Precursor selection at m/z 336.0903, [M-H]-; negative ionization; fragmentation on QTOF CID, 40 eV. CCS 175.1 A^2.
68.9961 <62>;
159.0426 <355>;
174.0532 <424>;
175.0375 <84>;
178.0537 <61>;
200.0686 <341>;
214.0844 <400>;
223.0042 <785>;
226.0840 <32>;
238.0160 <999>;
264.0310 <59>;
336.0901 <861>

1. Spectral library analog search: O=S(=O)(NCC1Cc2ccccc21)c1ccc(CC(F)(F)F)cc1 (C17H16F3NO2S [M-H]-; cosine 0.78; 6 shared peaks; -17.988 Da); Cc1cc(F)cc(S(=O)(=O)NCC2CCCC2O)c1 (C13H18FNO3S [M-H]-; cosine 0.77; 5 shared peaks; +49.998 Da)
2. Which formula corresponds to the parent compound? C14H18F3NO3S
3. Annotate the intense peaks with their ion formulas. 264.0310 C10H9F3NO2S-, 238.0160 C8H7F3NO2S-, 223.0042 C8H6F3O2S-, 178.0537 C6H12NO3S-, 159.0426 C8H6F3-, 68.9961 CF3-
4. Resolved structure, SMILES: C1COCCC(NS(=O)(=O)c2ccc(CC(F)(F)F)cc2)C1
